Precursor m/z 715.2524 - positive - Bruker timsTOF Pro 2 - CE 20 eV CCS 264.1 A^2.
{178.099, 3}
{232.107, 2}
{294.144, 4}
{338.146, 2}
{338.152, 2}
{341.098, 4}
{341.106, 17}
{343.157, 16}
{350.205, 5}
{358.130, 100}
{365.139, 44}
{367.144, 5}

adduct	[2M+H]+
formula	C20H15N5O2
fragments	358.130 C20H16N5O2+
smiles	NC(=O)c1cnn2c(C(=O)Nc3ccccc3-c3ccccc3)ccnc12
